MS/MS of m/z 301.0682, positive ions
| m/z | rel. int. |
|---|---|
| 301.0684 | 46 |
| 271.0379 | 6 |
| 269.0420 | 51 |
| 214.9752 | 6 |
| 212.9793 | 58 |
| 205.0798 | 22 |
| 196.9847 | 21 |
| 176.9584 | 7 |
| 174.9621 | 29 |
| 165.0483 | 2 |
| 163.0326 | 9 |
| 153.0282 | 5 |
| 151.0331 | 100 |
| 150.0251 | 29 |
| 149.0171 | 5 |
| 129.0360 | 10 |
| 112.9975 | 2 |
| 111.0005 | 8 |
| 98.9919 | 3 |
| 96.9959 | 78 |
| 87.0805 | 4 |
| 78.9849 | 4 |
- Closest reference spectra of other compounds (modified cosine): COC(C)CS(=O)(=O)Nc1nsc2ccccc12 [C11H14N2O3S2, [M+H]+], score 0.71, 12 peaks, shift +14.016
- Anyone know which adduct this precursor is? [M+H]+
- Which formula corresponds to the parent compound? C12H16N2O3S2
- For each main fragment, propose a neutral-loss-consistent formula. 269.0420 C11H13N2O2S2+, 212.9793 C7H5N2O2S2+, 196.9847 C7H5N2OS2+, 151.0331 C7H7N2S+, 150.0251 C7H6N2S+, 149.0171 C7H5N2S+, 87.0805 C5H11O+, 78.9849 CH3O2S+
- Mass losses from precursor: CH4O (methanol) to 269.0420
- Give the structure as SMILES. CCC(CS(=O)(=O)Nc1nsc2ccccc12)OC
- Instrument: Bruker timsTOF Pro 2
- Collision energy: 20 eV
- Collision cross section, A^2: 162.6
